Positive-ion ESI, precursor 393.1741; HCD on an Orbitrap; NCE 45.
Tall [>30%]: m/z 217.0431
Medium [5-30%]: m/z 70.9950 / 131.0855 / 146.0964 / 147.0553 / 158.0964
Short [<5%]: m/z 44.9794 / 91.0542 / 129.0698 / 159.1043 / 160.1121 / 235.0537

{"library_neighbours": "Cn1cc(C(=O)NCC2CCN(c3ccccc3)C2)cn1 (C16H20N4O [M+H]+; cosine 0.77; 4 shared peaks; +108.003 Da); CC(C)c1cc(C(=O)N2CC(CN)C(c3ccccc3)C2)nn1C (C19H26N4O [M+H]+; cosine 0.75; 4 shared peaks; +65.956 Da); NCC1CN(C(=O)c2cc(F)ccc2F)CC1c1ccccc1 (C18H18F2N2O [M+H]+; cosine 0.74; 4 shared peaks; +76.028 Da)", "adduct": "[M+H]+", "candidate_formulas": "C22H24N4OS (-0.7 ppm), C10H27F2N8O2PS (-3.9 ppm), C19H31ClFO3P (-3.9 ppm); 56 CHNOPSFCl formulas within 5 ppm", "formula": "C22H24N4OS", "precursor_ion": "C22H25N4OS+", "fragments": "217.0431 C11H9N2OS+, 158.0964 C11H12N+, 146.0964 C10H12N+, 131.0855 C10H11+, 91.0542 C7H7+", "groups": "amide; primary amine; tertiary amine; benzene ring; pyrrolidine; thiazole", "smiles": "NCC1CN(Cc2csc(-c3ccc(C(N)=O)cc3)n2)CC1c1ccccc1"}
